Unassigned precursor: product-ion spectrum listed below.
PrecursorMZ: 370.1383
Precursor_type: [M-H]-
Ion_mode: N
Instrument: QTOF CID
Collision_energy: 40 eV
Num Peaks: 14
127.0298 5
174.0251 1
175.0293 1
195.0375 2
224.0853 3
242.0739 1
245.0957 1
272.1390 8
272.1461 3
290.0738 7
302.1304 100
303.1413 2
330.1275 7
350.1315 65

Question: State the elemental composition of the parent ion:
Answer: C17H19F3N3O3-
Question: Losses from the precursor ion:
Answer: FH (hydrogen fluoride) to 350.1315
Question: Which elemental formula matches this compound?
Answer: C17H20F3N3O3
Question: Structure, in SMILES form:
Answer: CC(C)(O)C1CCCN1C(=O)c1ccc2c(c1)[nH]c(=O)n2CC(F)(F)F
